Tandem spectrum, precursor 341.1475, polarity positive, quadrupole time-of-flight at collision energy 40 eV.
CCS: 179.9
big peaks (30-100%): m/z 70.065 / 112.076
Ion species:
[M+H]+
Neutral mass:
340.1399
Based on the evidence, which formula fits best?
C17H19F3N2O2
Formula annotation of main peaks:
112.076 C6H10NO+; 70.065 C4H8N+
Output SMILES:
CC(=O)N1CCCC1C(=O)NC1(c2ccc(C(F)(F)F)cc2)CC1
